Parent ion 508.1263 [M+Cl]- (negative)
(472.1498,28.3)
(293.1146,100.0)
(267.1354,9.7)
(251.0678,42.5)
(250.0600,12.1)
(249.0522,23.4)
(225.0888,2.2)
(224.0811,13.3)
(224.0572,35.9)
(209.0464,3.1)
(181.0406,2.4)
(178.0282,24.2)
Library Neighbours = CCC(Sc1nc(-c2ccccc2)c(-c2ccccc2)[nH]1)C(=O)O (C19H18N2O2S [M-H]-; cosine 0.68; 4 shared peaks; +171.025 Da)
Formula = C22H19F4N7O
Name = AD80
Smiles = CC(C)n1nc(-c2ccc(NC(=O)Nc3cc(C(F)(F)F)ccc3F)cc2)c2c(N)ncnc21
Instrument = Orbitrap ID-X, MSn scans merged into one pseudo-MS2
Collision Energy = stepped or merged NCE 15/20/40/60
